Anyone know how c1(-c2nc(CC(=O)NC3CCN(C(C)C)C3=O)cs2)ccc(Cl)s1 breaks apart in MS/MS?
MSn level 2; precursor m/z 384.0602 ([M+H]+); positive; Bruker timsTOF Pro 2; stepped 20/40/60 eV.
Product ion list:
{"peak_list": [[70.9959, 3.5], [72.0815, 9.1], [84.0453, 6.2], [98.9909, 2.6], [112.0765, 2.6], [126.0924, 4.9], [127.0996, 2.9], [143.1189, 85.4], [143.9679, 4.8], [178.9869, 3.4], [206.9814, 2.1], [213.9556, 51.0], [241.9504, 100.0], [366.0503, 22.5], [384.0603, 97.1]]}
CCS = 184.0
